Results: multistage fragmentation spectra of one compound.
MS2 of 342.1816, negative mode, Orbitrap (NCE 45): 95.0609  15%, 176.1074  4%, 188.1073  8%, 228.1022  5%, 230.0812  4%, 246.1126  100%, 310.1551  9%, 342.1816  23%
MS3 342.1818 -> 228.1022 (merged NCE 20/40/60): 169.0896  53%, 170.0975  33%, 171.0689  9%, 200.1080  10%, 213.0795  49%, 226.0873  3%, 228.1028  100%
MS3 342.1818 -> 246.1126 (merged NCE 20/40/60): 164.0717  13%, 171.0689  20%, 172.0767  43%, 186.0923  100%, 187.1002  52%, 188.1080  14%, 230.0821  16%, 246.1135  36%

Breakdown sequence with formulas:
C19H24N3O3- -(C5H10N2O)-> C14H14NO2-
C19H24N3O3- -(C5H8N2)-> C14H16NO3-
- What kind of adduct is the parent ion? [M-H]-
- Formula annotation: C19H25N3O3
- Elucidated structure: COC(=O)C1=C(C)NC2=C(C(=O)CC(C)(C)C2)C1c1cnn(C)c1C
